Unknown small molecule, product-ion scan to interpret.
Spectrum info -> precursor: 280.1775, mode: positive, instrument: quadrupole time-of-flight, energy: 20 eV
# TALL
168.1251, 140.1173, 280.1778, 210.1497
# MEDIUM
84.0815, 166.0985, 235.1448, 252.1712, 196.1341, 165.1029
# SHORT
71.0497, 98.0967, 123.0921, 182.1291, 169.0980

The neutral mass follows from [M+H]+ as 280.1775 - 1.0073 = 279.1702 Da.
10 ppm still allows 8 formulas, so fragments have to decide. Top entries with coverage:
C10H22FN5O3 -1.6 ppm, 59%
C13H21N5O2 +2.5 ppm, 100%
C11H26N3O3P -3.4 ppm, 88%
C8H22ClN9 +5.6 ppm, 67%
C10H25N5O2S -9.6 ppm, 42%
Most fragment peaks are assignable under C13H21N5O2, so it is kept (+2.5 ppm, RDBE 6).
Taking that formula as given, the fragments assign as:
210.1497 C12H20NO2+, loss of CH2N4
196.1341 C11H18NO2+, loss of C2H4N4
168.1251 C7H14N5+, loss of C6H8O2
98.0967 C6H12N+, loss of C7H10N4O2
84.0815 C5H10N+, loss of C8H12N4O2; tetrahydropyridinium (piperidine type)
71.0497 C4H7O+, loss of C9H15N5O
Pretty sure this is 2-(oxolan-2-yl)-1-{2-[(2H-1,2,3,4-tetrazol-5-yl)methyl]piperidin-1-yl}ethan-1-one, C13H21N5O2, SMILES O=C(CC1CCCO1)N1CCCCC1Cc1nn[nH]n1.
